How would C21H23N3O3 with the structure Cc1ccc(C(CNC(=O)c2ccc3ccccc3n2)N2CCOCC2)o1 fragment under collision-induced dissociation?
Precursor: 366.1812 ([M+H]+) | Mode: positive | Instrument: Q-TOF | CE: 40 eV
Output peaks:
m/z: 128.0503 Int.: 1000
m/z: 95.0497 Int.: 436
m/z: 261.1030 Int.: 386
m/z: 185.0716 Int.: 194
m/z: 156.0450 Int.: 68
m/z: 237.1029 Int.: 45
m/z: 146.0610 Int.: 32
m/z: 107.0501 Int.: 31
Ion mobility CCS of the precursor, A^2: 189.8
